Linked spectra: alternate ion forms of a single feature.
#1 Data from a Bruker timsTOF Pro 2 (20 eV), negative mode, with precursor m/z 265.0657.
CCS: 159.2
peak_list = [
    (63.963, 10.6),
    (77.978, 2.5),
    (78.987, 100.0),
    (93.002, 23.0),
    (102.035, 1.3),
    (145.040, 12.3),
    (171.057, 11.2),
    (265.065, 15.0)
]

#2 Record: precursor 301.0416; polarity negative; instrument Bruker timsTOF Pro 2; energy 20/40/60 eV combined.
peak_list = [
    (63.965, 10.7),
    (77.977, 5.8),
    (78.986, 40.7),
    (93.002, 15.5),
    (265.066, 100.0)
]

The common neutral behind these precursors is 266.0730 from 265.0657 as [M-H]-; 266.0722 from 301.0416 as [M+Cl]-.
Question: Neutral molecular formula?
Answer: C12H14N2O3S
Question: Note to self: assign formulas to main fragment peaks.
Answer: from the [M-H]- precursor, 171.057 C10H7N2O-, 145.040 C8H5N2O-, 93.002 C2H5O2S-, 78.987 CH3O2S-, 63.963 O2S-
Question: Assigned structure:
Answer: CC(CS(C)(=O)=O)NC(=O)c1ccc(C#N)cc1
